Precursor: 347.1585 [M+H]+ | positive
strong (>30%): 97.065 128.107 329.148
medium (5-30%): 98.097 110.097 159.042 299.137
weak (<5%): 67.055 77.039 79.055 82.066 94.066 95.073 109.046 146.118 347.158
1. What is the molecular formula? C16H21F3N2O3
2. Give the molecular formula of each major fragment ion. 329.148 C16H20F3N2O2+; 159.042 C8H6F3+; 128.107 C7H14NO+; 110.097 C7H12N+; 97.065 C6H9O+
3. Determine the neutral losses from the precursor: H2O (water) to 329.148
4. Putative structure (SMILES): CN(CC1(O)CCOCC1)C(=O)NCc1ccc(C(F)(F)F)cc1
5. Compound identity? 3-[(4-hydroxyoxan-4-yl)methyl]-3-methyl-1-{[4-(trifluoromethyl)phenyl]methyl}urea
6. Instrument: Bruker timsTOF Pro 2
7. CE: 20/40/60 eV combined
8. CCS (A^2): 182.8
